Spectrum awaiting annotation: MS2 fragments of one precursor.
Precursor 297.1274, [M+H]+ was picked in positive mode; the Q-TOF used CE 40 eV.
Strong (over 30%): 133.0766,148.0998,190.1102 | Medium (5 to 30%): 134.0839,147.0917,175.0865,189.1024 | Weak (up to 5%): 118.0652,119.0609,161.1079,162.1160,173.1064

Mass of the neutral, [M+H]+ basis: 297.1274 - 1.0073 = 296.1201 Da
Of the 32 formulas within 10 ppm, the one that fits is C14H20N2O3S (+2.2 ppm, RDBE 6).
Product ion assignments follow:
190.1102 C11H14N2O+, loss of C3H7O2S
189.1024 C11H13N2O+, loss of C3H8O2S
175.0865 C10H11N2O+, loss of C4H10O2S
148.0998 C9H12N2+, loss of C5H9O3S
147.0917 C9H11N2+, loss of C5H10O3S
134.0839 C8H10N2+, loss of C6H11O3S
133.0766 C8H9N2+, loss of C6H12O3S
Annotated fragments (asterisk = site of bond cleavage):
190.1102 *CC(=O)N1CCN(C)c2ccccc21
189.1024 *CC(=O)N1CCN(C)c2ccccc21
175.0865 *C(=O)N1CCN(C)c2ccccc21
148.0998 *N1CCN(C)c2ccccc21
Pretty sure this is CCCS(=O)(=O)CC(=O)N1CCN(C)c2ccccc21 - formula checks out as C14H20N2O3S.
Closely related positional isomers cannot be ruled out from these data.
